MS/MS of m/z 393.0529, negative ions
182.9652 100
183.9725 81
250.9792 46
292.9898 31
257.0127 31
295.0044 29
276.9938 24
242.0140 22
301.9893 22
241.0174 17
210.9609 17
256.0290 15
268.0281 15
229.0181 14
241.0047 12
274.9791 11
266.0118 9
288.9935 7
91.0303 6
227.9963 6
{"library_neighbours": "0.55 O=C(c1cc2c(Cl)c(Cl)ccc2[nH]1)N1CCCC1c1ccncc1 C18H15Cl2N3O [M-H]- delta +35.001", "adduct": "[M-H]-", "candidate_formulas": "C11H22O11S2 (-0.4 ppm), C17H16Cl2N4O3 (+0.6 ppm), C10H18ClF3N6OS2 (-5.7 ppm), C11H18F3N2O6PS (+6.7 ppm); 224 CHNOPSFCl formulas within 10 ppm", "formula": "C17H16Cl2N4O3", "smiles": "N1(C(=O)c2[nH]c3ccc(Cl)cc3c2Cl)CC(O)CC1c1nnc(CC)o1", "instrument": "Bruker timsTOF Pro 2", "collision_energy": "40 eV", "ccs": "183.9"}
